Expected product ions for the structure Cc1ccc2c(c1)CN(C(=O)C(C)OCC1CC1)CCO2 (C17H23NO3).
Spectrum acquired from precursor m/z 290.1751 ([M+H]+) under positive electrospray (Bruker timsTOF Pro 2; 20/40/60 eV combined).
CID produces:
72.0457 = 2 C3H6NO+
81.0712 = 2 C6H9+
91.0552 = 3 C7H7+
98.0612 = 7 C5H8NO+
105.0708 = 3 C8H9+
116.0715 = 100 C5H10NO2+
119.0861 = 3 C9H11+
121.0656 = 5 C8H9O+
147.0810 = 3 C10H11O+
162.0925 = 5 C10H12NO+
164.1080 = 15 C10H14NO+
170.1183 = 38 C9H16NO2+
176.1083 = 3 C11H14NO+
190.1236 = 6 C12H16NO+
218.1547 = 4 C14H20NO+
236.1287 = 56 C13H18NO3+
248.1286 = 3 C14H18NO3+
290.1761 = 9 C17H24NO3+
